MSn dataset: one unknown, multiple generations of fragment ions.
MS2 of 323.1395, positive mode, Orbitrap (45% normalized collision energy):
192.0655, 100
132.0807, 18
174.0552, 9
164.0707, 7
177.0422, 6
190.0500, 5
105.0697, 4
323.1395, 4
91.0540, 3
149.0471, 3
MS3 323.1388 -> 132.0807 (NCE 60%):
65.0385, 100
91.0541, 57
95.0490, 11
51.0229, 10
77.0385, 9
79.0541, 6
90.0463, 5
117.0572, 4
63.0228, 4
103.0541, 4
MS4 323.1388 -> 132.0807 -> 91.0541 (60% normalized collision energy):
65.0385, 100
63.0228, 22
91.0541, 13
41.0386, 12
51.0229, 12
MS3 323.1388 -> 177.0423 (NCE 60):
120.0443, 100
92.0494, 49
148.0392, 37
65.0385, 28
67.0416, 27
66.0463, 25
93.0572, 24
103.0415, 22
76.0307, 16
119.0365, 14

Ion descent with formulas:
C19H19N2O3+ -(C10H9NO3)-> C9H10N+ -(C2H3N)-> C7H7+
C19H19N2O3+ -(C10H12N)-> C9H7NO3+
adduct	[M+H]+
formula	C19H18N2O3
smiles	COc1ccc2c(c1OC)C(=O)N1N=C(c3ccc(C)cc3)CC21
